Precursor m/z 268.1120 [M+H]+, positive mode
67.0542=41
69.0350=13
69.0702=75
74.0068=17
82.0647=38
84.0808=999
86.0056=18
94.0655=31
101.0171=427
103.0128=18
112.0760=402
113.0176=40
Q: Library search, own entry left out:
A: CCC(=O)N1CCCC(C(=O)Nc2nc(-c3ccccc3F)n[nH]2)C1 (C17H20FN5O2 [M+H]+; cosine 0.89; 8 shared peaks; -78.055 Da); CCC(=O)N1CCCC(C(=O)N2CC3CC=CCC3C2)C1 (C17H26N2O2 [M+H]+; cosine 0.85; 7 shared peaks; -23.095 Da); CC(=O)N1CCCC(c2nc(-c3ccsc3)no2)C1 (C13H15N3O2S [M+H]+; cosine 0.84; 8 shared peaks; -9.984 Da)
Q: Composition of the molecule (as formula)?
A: C12H17N3O2S
Q: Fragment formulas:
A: 113.0176 C4H5N2S+; 112.0760 C6H10NO+; 101.0171 C3H5N2S+; 94.0655 C6H8N+; 84.0808 C5H10N+; 82.0647 C5H8N+; 69.0702 C5H9+; 67.0542 C5H7+
Q: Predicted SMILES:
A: CCC(=O)N1CCCC(C(=O)Nc2nccs2)C1
Q: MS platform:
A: Bruker timsTOF Pro 2
Q: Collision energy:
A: 60 eV
Q: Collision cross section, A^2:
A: 154.8
